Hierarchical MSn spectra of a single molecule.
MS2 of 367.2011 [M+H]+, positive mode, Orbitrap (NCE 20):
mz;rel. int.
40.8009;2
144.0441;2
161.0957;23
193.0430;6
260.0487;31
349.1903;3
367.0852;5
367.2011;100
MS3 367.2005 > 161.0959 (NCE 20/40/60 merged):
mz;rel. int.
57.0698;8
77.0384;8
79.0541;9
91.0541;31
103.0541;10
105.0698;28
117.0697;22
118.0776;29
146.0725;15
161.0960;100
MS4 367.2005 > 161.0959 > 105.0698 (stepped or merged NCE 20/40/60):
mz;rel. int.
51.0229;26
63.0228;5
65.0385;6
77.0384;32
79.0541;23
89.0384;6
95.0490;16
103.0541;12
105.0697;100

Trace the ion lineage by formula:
C22H27N2O3+ -(C11H14N2O2)-> C11H13O+ -(C3H4O)-> C8H9+
{"formula": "C22H26N2O3", "smiles": "COc1ccc(NC(=O)c2ccc(C(C)(C)C)cc2)cc1N1CCCC1=O"}
